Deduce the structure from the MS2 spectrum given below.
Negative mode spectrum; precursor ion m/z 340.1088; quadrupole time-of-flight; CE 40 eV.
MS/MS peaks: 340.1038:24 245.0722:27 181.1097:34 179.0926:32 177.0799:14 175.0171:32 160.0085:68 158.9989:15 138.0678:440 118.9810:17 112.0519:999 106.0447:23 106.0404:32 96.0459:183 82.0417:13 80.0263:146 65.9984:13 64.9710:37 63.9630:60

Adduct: [M-H]-
Formula: C13H19N5O4S
Smiles: COCc1nc2n(n1)CCCC2NS(=O)(=O)c1c(C)noc1C
Name: N-[2-(methoxymethyl)-5H,6H,7H,8H-[1,2,4]triazolo[1,5-a]pyridin-8-yl]-3,5-dimethyl-1,2-oxazole-4-sulfonamide
